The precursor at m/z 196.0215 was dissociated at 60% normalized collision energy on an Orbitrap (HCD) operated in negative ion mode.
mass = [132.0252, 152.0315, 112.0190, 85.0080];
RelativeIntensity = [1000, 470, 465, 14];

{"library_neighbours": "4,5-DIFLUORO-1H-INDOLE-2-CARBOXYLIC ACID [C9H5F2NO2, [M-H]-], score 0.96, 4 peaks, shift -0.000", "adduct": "[M-H]-", "neutral_mass": "197.0288", "formula": "C9H5F2NO2", "smiles": "O=C(O)c1cc2c(F)ccc(F)c2[nH]1"}
